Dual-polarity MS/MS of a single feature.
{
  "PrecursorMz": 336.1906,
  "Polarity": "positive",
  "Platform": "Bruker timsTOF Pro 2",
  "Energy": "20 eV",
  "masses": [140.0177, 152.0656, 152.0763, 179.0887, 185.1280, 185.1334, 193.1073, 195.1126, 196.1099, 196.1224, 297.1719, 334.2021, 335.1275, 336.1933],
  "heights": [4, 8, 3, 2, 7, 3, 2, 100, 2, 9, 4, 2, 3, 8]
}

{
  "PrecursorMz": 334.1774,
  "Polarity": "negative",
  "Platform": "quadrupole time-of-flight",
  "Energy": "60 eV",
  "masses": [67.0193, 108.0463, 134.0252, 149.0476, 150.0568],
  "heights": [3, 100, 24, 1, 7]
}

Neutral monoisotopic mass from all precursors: 335.1833 from 336.1906 as [M+H]+, 335.1847 from 334.1774 as [M-H]-.
Question: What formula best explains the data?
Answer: C17H25N3O4
Question: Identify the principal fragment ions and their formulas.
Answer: from the [M+H]+ precursor, 195.1126 C10H15N2O2+; 185.1280 C9H17N2O2+
Question: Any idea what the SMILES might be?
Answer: CC(=O)Nc1cccc(OCCNC(=O)NC2CCC(O)CC2)c1
